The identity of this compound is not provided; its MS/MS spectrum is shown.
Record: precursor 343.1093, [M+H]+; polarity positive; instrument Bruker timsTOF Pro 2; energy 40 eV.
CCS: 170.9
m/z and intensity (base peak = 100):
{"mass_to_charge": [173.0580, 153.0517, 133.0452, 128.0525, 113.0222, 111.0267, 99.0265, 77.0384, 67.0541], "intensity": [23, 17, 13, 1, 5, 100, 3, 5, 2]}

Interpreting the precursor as [M+H]+ gives M = 343.1093 - 1.0073, i.e. 342.1020 Da.
formula_candidates=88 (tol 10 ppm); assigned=C16H17F3N2OS; error=+1.9 ppm; rdbe=8
Product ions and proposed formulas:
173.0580 C9H8F3+, loss of C7H10N2OS
133.0452 C9H6F+, loss of C7H12F2N2OS
111.0267 C6H7S+, loss of C10H11F3N2O
77.0384 C6H5+, loss of C10H13F3N2OS; phenyl
Substructures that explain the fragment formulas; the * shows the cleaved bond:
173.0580 *C(C)c1cccc(C(F)(F)F)c1
111.0267 *CCc1cccs1
77.0384 *c1cccc(*)c1
Top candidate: 3-[2-(thiophen-2-yl)ethyl]-1-{1-[3-(trifluoromethyl)phenyl]ethyl}urea, C16H17F3N2OS, SMILES CC(NC(=O)NCCc1cccs1)c1cccc(C(F)(F)F)c1
